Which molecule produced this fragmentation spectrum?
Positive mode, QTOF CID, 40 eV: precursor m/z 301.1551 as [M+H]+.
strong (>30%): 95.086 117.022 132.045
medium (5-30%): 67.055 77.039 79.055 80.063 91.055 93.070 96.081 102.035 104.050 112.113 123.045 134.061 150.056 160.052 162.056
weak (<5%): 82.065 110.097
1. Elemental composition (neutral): C17H20N2O3
2. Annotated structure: C1(C(NC(=O)COc2ccc(C#N)c(OC)c2)C2CC2)CC1
